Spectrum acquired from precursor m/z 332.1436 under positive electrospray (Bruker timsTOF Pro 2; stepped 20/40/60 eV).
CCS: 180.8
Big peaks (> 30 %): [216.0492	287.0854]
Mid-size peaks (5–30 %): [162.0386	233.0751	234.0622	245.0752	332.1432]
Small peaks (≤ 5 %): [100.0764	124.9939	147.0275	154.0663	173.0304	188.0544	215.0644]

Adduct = [M+H]+
Precursor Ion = C17H22N3O2S+
Neutral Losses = C2H7N (dimethylamine or ethylamine) to 287.0854
Formula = C17H21N3O2S
Groups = amide, benzene ring, thiazole
Name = N,N-dimethyl-3-{[2-(2-phenylethyl)-1,3-thiazol-4-yl]formamido}propanamide
Smiles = CN(C)C(=O)CCNC(=O)c1csc(CCc2ccccc2)n1
